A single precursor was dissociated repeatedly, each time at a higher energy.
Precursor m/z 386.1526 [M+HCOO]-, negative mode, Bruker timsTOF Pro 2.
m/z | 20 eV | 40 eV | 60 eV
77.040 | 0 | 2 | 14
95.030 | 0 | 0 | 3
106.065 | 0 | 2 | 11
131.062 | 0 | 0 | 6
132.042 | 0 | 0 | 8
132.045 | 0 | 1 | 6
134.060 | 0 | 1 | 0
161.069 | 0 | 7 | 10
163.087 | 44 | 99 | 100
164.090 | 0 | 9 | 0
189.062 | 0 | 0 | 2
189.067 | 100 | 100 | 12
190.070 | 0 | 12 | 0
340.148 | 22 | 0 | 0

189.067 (C10H9N2O2-) is most intense at low collision energy but is overtaken by 163.087 (C9H11N2O-) at high collision energy.
FRAGMENTS	340.148 C19H19FN3O2-; 189.067 C10H9N2O2-; 163.087 C9H11N2O-; 106.065 C7H8N-; 77.040 C6H5-
FORMULA	C19H20FN3O2
SMILES	O=C(CNC(=O)NC1CC1c1cccc(F)c1)NCc1ccccc1
